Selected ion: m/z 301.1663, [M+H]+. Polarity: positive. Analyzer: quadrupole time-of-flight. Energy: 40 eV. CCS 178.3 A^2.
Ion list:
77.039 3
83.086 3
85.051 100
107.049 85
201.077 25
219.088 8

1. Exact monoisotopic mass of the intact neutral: 300.1586
2. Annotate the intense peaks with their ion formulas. 201.077 C10H9N4O+; 107.049 C7H7O+; 85.051 C2H5N4+
3. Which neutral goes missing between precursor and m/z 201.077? C6H12O
4. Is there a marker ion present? 77.039 = phenyl
5. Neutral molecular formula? C16H20N4O2
6. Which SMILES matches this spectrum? O=C(Cc1cccc(O)c1)Nc1ncn(C2CCCCC2)n1
7. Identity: N-(1-cyclohexyl-1H-1,2,4-triazol-3-yl)-2-(3-hydroxyphenyl)acetamide
